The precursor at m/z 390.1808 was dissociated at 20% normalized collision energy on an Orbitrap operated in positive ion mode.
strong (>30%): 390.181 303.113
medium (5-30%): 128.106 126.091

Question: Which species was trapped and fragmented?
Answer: [M+H-H2O]+
Question: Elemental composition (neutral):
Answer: C23H25N3O4
Question: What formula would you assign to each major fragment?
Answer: 303.113 C19H15N2O2+; 128.106 C7H14NO+; 126.091 C7H12NO+
Question: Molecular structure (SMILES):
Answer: O1CCN(CCCNC(=O)c2ccccc2NC(=O)c2cc3ccccc3o2)CC1
Question: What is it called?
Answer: N-(2-{[3-(morpholin-4-yl)propyl]carbamoyl}phenyl)-1-benzofuran-2-carboxamide
